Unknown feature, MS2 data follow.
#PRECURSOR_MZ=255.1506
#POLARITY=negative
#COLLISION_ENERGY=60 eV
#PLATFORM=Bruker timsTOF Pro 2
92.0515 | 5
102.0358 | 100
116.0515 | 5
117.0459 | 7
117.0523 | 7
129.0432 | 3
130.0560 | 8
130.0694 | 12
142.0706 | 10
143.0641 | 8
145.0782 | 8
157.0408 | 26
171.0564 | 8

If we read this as [M-H]-, the neutral should be 255.1506 + 1.0073 = 256.1579 Da.
Considering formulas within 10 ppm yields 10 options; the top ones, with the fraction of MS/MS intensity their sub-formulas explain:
C16H20N2O +1.2 ppm, 85%
C6H18F2N8O +2.8 ppm, 71%
C6H21FN8S -5.9 ppm, 73%
C9H17FN8 +7.2 ppm, 81%
No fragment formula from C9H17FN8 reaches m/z 143.0641, yet C16H20N2O explains it as C9H7N2-.
Best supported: C16H20N2O, mass error +1.2 ppm, RDBE 8.
Subformula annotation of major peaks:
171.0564 C10H7N2O-, loss of C6H12
157.0408 C9H5N2O-, loss of C7H14
145.0782 C9H9N2-, loss of C7H10O
143.0641 C9H7N2-, loss of C7H12O
130.0560 C8H6N2-, loss of C8H13O
116.0515 C8H6N-, loss of C8H13NO
92.0515 C6H6N-, loss of C10H13NO
Likely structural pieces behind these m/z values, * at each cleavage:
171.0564 *C(=O)Nc1c(C)[nH]c2ccccc12
157.0408 *C(=O)Nc1c(*)[nH]c2ccccc12
145.0782 *Nc1c(C)[nH]c2ccccc12
143.0641 *Nc1c(C)[nH]c2ccccc12
Identity: 3,3-dimethyl-N-(2-methyl-1H-indol-3-yl)pent-4-enamide, C16H20N2O, structure C=CC(C)(C)CC(=O)Nc1c(C)[nH]c2ccccc12.
